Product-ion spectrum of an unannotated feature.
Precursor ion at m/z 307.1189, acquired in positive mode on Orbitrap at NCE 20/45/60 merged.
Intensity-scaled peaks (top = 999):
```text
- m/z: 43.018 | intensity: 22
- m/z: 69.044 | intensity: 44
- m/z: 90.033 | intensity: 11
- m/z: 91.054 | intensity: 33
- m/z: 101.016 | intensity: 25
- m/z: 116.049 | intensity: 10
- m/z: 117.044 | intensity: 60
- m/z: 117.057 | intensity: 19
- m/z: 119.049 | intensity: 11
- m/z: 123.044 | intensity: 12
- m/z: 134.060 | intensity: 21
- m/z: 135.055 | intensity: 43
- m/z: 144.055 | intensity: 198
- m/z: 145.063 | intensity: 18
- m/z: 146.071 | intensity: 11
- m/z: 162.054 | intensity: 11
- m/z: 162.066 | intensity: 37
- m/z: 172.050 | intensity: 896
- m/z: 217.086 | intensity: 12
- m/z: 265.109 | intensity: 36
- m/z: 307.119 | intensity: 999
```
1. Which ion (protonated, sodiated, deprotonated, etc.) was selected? [M+H]+
2. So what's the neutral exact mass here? 306.1117
3. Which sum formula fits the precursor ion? C17H15N4O2+
4. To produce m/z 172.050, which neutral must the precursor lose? C8H9NO
5. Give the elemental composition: C17H14N4O2
6. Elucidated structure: c1(C(C)=O)cccc(NC(=O)c2ccc(-n3cccn3)nc2)c1
